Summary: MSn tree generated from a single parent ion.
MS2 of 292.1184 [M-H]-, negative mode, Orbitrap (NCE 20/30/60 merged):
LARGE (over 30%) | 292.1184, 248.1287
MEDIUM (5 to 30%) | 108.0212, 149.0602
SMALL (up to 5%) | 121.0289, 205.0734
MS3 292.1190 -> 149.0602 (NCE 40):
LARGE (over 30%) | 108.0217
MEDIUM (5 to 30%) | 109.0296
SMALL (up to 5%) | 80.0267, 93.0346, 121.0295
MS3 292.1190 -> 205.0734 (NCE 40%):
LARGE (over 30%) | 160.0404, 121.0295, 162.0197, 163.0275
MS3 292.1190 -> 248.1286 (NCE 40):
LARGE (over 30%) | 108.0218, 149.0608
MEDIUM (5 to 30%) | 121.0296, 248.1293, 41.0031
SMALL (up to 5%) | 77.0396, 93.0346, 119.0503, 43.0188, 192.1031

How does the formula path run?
C15H18NO5- -(C6H9NO3)-> C9H9O2-
C15H18NO5- -(C4H7O2)-> C11H11NO3-
C15H18NO5- -(CO2)-> C14H18NO3-
Question: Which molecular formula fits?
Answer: C15H19NO5
Question: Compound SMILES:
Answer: CC(C)C(NC(=O)c1ccc2c(c1)OCCCO2)C(=O)O
